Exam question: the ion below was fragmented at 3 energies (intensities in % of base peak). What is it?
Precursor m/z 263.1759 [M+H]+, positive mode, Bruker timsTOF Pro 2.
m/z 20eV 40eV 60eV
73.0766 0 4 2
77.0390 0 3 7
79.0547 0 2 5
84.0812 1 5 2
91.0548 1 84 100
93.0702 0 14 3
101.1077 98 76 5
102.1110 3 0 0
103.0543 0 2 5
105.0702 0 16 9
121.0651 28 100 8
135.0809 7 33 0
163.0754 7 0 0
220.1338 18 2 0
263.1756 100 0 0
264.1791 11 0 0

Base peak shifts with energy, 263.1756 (C15H23N2O2+) first, then 91.0548 (C7H7+) at the top of the ramp.
FORMULA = C15H22N2O2
SMILES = c1cccc(OC)c1CCC(=O)N1CCCNCC1
